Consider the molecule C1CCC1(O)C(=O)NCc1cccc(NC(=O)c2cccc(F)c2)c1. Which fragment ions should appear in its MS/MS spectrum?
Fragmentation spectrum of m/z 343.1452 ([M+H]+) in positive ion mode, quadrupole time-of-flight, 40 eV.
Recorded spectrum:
123.0244:28 132.0448:100 180.0814:4 183.0609:4 185.0771:5 210.0715:20 227.0743:8 228.0823:62
